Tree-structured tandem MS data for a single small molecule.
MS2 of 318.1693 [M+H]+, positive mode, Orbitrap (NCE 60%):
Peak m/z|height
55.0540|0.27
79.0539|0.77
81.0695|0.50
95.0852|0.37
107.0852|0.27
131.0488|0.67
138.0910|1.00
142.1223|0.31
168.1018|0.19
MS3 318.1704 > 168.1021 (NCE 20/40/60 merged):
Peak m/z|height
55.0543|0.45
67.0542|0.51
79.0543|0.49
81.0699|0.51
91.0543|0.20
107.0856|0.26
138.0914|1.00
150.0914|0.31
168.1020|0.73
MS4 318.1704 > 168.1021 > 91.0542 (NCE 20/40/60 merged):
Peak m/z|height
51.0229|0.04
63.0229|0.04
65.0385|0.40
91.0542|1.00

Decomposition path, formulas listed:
C18H24NO4+ -(C9H10O2)-> C9H14NO2+ -(C2H7NO2)-> C7H7+
Candidate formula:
C18H23NO4
Putative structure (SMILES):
O=C(O)C(CC(=O)N1CCC2(CCOCC2)C1)c1ccccc1
